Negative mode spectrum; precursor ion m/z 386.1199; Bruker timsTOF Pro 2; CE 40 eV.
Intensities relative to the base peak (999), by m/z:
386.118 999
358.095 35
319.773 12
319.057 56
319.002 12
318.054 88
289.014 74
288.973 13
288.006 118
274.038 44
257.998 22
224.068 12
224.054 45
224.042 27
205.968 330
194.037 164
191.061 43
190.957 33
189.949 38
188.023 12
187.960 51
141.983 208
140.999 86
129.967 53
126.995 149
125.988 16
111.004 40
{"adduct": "[M-H]-", "formula": "C18H26ClNO4S", "smiles": "CCC1(NS(=O)(=O)c2cc(Cl)ccc2OCC2CCC2)CCOCC1"}
